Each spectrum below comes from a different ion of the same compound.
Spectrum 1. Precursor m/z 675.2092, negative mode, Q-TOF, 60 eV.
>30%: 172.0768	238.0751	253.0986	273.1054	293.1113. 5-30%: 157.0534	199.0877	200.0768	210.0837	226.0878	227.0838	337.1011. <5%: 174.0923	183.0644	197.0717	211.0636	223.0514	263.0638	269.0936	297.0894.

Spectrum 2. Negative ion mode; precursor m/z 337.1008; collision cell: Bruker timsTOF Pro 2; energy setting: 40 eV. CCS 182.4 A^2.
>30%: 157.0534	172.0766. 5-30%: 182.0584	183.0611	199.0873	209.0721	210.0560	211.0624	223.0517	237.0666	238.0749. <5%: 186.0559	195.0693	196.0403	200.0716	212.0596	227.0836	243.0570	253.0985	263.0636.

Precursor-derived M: 338.1082 from 675.2092 as [2M-H]-; 338.1081 from 337.1008 as [M-H]-.
{"formula": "C16H16F2N2O4", "fragments": "from the [M-H]- precursor, 238.0749 C14H10N2O2-; 223.0517 C13H7N2O2-; 209.0721 C13H9N2O-; 172.0766 C11H10NO-; 157.0534 C10H7NO-", "smiles": "COc1ccc2cc(C(=O)NC(CC(F)F)C(=O)O)c(C)nc2c1"}
